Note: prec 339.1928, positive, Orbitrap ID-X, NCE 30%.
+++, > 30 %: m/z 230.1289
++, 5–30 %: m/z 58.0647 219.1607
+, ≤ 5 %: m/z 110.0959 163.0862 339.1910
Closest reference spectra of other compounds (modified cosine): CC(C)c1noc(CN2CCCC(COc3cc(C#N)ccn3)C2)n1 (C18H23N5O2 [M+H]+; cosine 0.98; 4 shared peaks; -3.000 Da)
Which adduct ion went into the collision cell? [M+H]+
Elemental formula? C18H22N6O
Main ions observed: 230.1289 C13H16N3O+; 219.1607 C12H19N4+; 110.0959 C7H12N+; 58.0647 C3H8N+
Assigned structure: N#Cc1ccnc(OCC2CCCN(Cc3nnc4n3CCC4)C2)c1
